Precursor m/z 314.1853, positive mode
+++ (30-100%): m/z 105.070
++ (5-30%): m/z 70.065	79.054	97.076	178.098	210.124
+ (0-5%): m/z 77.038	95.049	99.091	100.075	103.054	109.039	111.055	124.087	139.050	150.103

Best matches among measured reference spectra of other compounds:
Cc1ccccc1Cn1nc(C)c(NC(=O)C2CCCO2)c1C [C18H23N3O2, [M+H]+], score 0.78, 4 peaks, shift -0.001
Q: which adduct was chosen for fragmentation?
[M+H]+
Elemental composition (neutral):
C18H23N3O2
Major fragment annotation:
210.124 C10H16N3O2+, 178.098 C9H12N3O+, 105.070 C8H9+, 97.076 C5H9N2+, 70.065 C4H8N+
Which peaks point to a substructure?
70.065 = pyrrolinium (proline/pyrrolidine immonium)
List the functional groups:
methoxy, benzene ring, pyrrolidine, pyrimidine
Suggested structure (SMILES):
COCc1cc(=O)n(Cc2ccccc2C)c(N2CCCC2)n1
Instrument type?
Orbitrap ID-X
CE:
60% (normalized)
